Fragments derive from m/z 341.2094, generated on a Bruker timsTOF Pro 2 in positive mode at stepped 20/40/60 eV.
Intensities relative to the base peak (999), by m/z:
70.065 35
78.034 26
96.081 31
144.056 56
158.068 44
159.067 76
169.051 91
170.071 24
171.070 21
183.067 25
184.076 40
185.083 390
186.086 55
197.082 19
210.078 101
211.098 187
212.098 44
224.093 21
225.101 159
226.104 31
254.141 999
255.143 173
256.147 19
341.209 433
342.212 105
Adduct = [M+H]+
Neutral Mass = 340.2012
Precursor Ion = C18H25N6O+
Formula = C18H24N6O
Smiles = CC(C)NC(=O)C(C)N1CCN(c2nc3ccccn3c2C#N)CC1
